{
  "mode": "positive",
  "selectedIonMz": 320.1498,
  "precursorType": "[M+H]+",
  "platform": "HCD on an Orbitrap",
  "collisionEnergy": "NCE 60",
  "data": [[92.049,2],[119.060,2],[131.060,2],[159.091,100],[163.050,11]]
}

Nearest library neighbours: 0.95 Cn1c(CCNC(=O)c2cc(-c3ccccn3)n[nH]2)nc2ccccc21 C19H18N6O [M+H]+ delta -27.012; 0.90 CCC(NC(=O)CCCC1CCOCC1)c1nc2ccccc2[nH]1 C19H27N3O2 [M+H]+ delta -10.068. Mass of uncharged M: 319.1433. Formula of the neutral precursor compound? C18H17N5O. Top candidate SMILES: Cn1c(CCNC(=O)c2cn3ccccc3n2)nc2ccccc21. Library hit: N-[2-(1-METHYL-1H-1,3-BENZODIAZOL-2-YL)ETHYL]IMIDAZO[1,2-A]PYRIDINE-2-CARBOXAMIDE.
